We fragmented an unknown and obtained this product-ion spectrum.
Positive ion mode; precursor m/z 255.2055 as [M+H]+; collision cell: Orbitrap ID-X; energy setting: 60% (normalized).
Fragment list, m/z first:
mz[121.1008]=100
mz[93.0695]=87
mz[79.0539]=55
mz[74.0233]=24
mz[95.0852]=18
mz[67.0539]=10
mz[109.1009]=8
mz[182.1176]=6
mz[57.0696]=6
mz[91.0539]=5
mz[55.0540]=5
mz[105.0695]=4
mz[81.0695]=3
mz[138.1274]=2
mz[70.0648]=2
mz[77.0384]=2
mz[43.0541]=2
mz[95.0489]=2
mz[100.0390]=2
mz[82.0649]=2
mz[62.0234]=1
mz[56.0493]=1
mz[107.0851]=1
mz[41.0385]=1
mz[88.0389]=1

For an [M+H]+ ion, the uncharged species has mass 255.2055 - 1.0073 = 254.1982 Da.
Got 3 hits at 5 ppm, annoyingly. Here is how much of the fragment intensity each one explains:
C7H23FN8O +1.3 ppm, 32%
C14H26N2O2 -4.7 ppm, 95%
C12H25F3N2 +4.9 ppm, 2%
The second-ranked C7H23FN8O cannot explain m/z 74.0233, whereas C14H26N2O2 assigns it as C2H4NO2+.
Selected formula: C14H26N2O2 (error -4.7 ppm, RDBE 3).
Formulas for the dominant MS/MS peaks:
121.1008 C9H13+, loss of C5H14N2O2
109.1009 C8H13+, loss of C6H14N2O2
95.0852 C7H11+, loss of C7H16N2O2
93.0695 C7H9+, loss of C7H18N2O2
79.0539 C6H7+, loss of C8H20N2O2
74.0233 C2H4NO2+, loss of C12H23N
67.0539 C5H7+, loss of C9H20N2O2
Matched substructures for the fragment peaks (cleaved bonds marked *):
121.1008 *CC12CCC(*)(CC1)CC2
109.1009 *C12CCC(*)(CC1)CC2
74.0233 *CNC(=O)O*
The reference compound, C(C)(C)(C)OC(=O)NCC12CCC(N)(CC1)CC2, has the formula C14H26N2O2.
